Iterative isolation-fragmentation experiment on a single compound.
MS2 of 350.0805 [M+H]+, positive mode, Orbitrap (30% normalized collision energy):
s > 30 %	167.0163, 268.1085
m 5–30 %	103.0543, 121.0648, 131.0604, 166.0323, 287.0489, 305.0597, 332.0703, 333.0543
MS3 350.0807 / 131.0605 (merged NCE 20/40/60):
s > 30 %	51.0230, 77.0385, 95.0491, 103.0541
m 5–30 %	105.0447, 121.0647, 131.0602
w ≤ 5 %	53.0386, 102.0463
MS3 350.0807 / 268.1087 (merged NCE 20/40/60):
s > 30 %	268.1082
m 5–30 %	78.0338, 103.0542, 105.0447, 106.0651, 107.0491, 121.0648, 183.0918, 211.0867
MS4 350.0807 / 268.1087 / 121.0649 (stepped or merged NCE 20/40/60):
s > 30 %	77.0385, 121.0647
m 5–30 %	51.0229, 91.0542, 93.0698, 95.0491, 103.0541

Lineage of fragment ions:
C15H16N3O5S+, minus C7H9NO5S gives C8H7N2+
Give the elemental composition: C15H15N3O5S
Elucidated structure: NS(=O)(=O)c1ccc(CCNC(=O)c2ccnc(C(=O)O)c2)cc1
